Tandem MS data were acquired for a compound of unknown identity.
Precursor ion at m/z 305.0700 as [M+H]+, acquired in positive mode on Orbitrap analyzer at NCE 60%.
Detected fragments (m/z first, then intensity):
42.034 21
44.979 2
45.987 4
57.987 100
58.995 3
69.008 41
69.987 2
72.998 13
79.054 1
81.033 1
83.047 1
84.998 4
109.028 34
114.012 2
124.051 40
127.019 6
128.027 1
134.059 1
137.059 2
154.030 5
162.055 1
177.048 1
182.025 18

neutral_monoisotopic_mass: 304.0630
Identify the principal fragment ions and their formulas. 182.025 C6H6N4OS+, 154.030 C5H6N4S+, 109.028 C6H5O2+
Name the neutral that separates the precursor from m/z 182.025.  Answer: C7H7O2
Formula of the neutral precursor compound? C13H12N4O3S
Equivalents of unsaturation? 10
functional_groups: methoxy; benzene ring
Putative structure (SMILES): COc1ccc(OCc2nn3c(=O)c(C)nnc3s2)cc1
